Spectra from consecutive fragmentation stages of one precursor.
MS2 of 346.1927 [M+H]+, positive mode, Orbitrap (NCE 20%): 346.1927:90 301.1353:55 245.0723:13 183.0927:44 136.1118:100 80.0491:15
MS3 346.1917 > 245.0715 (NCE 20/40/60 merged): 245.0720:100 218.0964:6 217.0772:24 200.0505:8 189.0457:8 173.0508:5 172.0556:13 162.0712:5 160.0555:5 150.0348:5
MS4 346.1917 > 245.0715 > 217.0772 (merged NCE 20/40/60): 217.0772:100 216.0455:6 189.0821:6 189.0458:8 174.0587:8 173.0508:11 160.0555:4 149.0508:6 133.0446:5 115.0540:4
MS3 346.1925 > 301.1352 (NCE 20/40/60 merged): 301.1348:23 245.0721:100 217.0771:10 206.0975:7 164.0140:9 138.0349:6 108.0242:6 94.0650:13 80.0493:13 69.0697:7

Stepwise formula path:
C19H25FN3O2+ -(C2H7N)-> C17H18FN2O2+
{"formula": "C19H24FN3O2", "smiles": "CC(C)CC(C(=O)Nc1ccc(F)c(C(=O)N(C)C)c1)n1cccc1"}
